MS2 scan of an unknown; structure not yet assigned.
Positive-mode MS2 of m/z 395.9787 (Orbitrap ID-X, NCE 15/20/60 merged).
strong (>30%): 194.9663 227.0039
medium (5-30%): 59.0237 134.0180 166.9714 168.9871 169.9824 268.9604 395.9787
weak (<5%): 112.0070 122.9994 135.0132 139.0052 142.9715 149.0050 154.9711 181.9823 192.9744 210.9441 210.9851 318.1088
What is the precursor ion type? [M+H]+. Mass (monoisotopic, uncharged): 394.9721. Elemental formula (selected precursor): C16H12Cl2N3OS2+. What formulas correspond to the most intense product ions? 268.9604 C10H6ClN2OS2+, 227.0039 C9H8ClN2OS+, 194.9663 C9H4ClOS+, 169.9824 C7H5ClNS+, 168.9871 C8H6ClS+, 166.9714 C8H4ClS+, 134.0180 C8H6S+, 59.0237 CH3N2O+. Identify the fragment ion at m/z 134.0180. C8H6S+. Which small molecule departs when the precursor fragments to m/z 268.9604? C6H6ClN. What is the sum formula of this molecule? C16H11Cl2N3OS2. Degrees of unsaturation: 12. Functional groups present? amide, aniline nitrogen, benzene ring, thiophene, aryl chloride. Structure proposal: O=C(NNC(=S)Nc1ccc(Cl)cc1)c1sc2ccccc2c1Cl.
